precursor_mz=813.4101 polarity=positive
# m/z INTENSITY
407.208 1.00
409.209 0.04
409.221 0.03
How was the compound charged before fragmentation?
[2M+H]+
MolecularFormula:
C23H26N4O3
Assigned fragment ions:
407.208 C23H27N4O3+
Which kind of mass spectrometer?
Bruker timsTOF Pro 2
Which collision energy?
20 eV
CCS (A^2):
277.1
